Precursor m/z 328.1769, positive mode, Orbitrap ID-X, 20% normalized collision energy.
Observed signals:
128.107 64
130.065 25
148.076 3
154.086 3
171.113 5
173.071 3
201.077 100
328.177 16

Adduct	[M+H]+
Formula	C17H21N5O2
Smiles	O=C(NCc1cn(-c2ccccc2)nn1)N1CCC2(CCOC2)C1
